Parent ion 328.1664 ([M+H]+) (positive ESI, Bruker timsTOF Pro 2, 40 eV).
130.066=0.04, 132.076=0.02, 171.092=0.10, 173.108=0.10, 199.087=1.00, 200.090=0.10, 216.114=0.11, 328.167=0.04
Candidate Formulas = C11H27ClN5O2P (+0.1 ppm), C15H22FN3O4 (-1.0 ppm), C18H21N3O3 (+2.5 ppm), C13H19F2N7O (-8.5 ppm); 36 CHNOPSFCl formulas within 10 ppm
Formula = C18H21N3O3
Smiles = Cc1cc(C)n(-c2ccc(C(=O)NC3CCC(C(=O)O)C3)cc2)n1
